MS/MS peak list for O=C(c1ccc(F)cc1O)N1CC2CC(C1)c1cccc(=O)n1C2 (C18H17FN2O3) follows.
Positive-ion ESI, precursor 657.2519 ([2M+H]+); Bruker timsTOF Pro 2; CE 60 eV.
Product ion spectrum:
139.0191;7 <C7H4FO2+>
148.0762;2 <C9H10NO+>
191.1186;100
329.1297;22 <C18H18FN2O3+>
CCS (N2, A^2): 233.0
